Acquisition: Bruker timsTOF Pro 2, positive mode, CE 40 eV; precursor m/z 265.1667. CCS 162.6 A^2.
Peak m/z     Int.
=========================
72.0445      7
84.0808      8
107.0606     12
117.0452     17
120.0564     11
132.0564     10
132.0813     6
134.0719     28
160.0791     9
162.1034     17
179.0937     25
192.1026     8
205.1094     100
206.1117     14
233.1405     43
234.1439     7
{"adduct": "[M+H]+", "neutral_mass": "264.1586", "candidate_formulas": "C10H21FN4O3 (-1.3 ppm), C13H20N4O2 (+3.0 ppm), C13H28OS2 (+4.8 ppm), C8H21ClN8 (+6.3 ppm), C12H24O6 (+8.1 ppm); 8 CHNOPSFCl formulas within 10 ppm", "formula": "C13H20N4O2", "fragments": "233.1405 C12H17N4O+; 205.1094 C10H13N4O+; 134.0719 C7H8N3+", "diagnostic_ions": "84.0808 = tetrahydropyridinium (piperidine type)", "smiles": "CCNC(=O)c1ccc(N2CCCC(OC)C2)nn1"}
